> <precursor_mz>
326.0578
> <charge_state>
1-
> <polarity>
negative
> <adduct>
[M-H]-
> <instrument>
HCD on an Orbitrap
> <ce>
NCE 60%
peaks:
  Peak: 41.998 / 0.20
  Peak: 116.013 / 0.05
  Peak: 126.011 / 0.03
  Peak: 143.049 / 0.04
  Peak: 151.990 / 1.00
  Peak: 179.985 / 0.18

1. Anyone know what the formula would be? C18H14ClNO3
2. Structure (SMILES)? O=C1c2ccccc2CCC1C1(O)C(=O)Nc2ccc(Cl)cc21
